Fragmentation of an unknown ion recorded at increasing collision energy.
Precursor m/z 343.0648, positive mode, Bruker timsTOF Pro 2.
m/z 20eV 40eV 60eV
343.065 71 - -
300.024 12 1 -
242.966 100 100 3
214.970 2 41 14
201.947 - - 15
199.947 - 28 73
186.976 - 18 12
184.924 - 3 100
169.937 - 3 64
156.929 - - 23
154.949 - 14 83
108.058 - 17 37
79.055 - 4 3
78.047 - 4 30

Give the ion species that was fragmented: [M+H]+
Which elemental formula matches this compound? C14H19BrN2O3
Identify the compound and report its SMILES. COc1cc(C(=O)N2CCCNCC2)cc(OC)c1Br
